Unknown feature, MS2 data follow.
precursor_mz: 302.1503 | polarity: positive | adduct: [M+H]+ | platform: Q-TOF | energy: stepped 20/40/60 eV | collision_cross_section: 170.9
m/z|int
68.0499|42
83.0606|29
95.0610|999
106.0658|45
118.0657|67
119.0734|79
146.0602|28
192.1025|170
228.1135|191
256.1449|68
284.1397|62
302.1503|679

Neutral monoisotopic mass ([M+H]+): 302.1503 - 1.0073 = 301.1430 Da
31 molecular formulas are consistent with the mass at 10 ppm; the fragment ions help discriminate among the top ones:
C16H19N3O3 +1.3 ppm, 100%
C11H20ClN7O +4.1 ppm, 95%
C10H20N7O2P +4.7 ppm, 100%
C9H16FN9O2 +6.4 ppm, 100%
Rather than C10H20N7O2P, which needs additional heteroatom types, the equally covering C16H19N3O3 is selected (+1.3 ppm, RDBE 9).
Explaining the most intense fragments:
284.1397 C16H18N3O2+, loss of water (H2O)
256.1449 C15H18N3O+, loss of formic acid (or H2O + CO) (CH2O2)
228.1135 C13H14N3O+, loss of C3H6O2
192.1025 C11H14NO2+, loss of C5H6N2O
119.0734 C8H9N+, loss of C8H11N2O3
118.0657 C8H8N+, loss of C8H12N2O3
106.0658 C7H8N+, loss of C9H12N2O3
95.0610 C5H7N2+, loss of C11H13NO3
Which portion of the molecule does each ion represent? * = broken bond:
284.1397 *C(=O)C(C)Cc1ccc(NC(=O)Cn2cc(C)cn2)cc1
256.1449 *C(C)Cc1ccc(NC(=O)Cn2cc(C)cn2)cc1
228.1135 *Cc1ccc(NC(=O)Cn2cc(C)cn2)cc1
192.1025 *C(=O)Nc1ccc(CC(C)C(*)=O)cc1
Verdict: Cc1cnn(CC(=O)Nc2ccc(CC(C)C(=O)O)cc2)c1 (formula C16H19N3O3).
